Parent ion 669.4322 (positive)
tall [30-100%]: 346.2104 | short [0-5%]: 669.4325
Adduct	[2M+Na]+
Neutral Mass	323.2209
Formula	C17H29N3O3
Fragments	346.2104 C17H29N3NaO3+
Instrument	Bruker timsTOF Pro 2
Collision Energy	20 eV
Ccs	258.7
